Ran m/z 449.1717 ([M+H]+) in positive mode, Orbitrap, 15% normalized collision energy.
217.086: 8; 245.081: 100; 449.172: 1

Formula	C25H24N2O6
Fragments	245.081 C14H13O4+, 217.086 C13H13O3+
Groups	carboxylic acid; amide; methoxy; benzene ring; indole
Name	EiM07-29535
Smiles	COc1cc(C)cc2oc(=O)c(CC(=O)NC(Cc3c[nH]c4ccccc34)C(=O)O)c(C)c12
